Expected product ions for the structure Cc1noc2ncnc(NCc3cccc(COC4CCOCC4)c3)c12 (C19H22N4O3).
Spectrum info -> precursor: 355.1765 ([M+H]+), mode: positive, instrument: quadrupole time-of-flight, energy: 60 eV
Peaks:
over 30%:
77.040 79.055 103.055 105.070 107.025 118.066
5 to 30%:
79.030 91.055 115.055 117.058 130.065 140.051 141.057 142.066 146.060 167.061 168.068 169.076 182.084 183.090
